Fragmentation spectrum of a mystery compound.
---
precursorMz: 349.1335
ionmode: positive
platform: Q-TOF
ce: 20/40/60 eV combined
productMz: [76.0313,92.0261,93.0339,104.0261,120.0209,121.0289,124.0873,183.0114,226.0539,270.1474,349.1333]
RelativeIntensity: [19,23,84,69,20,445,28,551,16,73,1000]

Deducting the [M+H]+ adduct from the precursor gives 349.1335 - 1.0073 = 348.1262 Da.
Got 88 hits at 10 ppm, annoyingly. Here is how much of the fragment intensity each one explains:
C13H21FN4O4S -1.5 ppm, 100%
C16H20N4O3S +1.8 ppm, 100%
C14H25N2O4PS -3.0 ppm, 100%
Rather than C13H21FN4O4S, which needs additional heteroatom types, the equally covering C16H20N4O3S is selected (+1.8 ppm, RDBE 9).
Going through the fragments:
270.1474 C15H18N4O+, loss of CH3O2S
183.0114 C8H7O3S+, loss of C8H14N4
Structural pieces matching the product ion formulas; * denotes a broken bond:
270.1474 *c1ccc(C(=O)N2CCn3c(nnc3C(C)C)C2)cc1
183.0114 *C(=O)c1ccc(S(C)(=O)=O)cc1
Our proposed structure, CC(C)c1nnc2n1CCN(C(=O)c1ccc(S(C)(=O)=O)cc1)C2, matches the formula C16H20N4O3S.
Isomers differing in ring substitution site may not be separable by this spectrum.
